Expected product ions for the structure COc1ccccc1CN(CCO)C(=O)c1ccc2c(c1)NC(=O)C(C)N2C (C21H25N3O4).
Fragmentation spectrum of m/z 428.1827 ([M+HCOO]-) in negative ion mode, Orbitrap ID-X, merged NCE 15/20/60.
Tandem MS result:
382.1772:100 = C21H24N3O4-
44.9977:33
175.0871:32 = C10H11N2O-
